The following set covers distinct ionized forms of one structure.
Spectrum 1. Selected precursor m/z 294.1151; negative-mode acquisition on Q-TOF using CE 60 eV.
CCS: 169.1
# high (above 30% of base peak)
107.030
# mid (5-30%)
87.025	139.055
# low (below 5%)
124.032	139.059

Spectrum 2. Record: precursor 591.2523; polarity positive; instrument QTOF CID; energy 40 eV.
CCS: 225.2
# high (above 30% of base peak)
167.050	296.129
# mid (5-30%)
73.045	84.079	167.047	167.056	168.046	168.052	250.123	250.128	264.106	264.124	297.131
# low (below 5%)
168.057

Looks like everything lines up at 295.1224 from 294.1151 as [M-H]-, 295.1225 from 591.2523 as [2M+H]+ neutral.
FORMULA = C15H18FNO4
FRAGMENTS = from the [2M+H]+ precursor, 296.129 C15H19FNO4+; 167.050 C9H8FO2+; 84.079 C5H10N+
NAME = 1-[4-fluoro-3-(methoxymethyl)benzoyl]-3-methylpyrrolidine-3-carboxylic acid
SMILES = C(=O)(O)C1(C)CCN(C(=O)c2ccc(F)c(COC)c2)C1
